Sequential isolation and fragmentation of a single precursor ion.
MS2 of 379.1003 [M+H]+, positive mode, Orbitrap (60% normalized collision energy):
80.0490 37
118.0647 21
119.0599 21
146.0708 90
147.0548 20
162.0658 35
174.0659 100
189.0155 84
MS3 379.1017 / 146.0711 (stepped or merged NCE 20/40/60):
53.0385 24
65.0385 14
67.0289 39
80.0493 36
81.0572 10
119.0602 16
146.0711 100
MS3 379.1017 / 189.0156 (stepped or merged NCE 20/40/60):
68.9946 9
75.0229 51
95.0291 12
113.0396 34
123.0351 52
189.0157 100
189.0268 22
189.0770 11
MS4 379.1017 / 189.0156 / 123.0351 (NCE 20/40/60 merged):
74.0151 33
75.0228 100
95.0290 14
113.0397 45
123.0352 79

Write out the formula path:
C17H14F3N4O3+, minus C9H6F3NO3 gives C8H8N3+
C17H14F3N4O3+, minus C9H10N4O gives C8H4F3O2+
Which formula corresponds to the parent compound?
C17H13F3N4O3
Q: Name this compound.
7-[3-(trifluoromethoxy)benzoyl]-5,6,7,8-tetrahydropyrazolo[1,5-a]pyrido[4,3-d]pyrimidin-9(1H)-one
Structure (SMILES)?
O=C(c1cccc(OC(F)(F)F)c1)N1CCc2nc3cc[nH]n3c(=O)c2C1
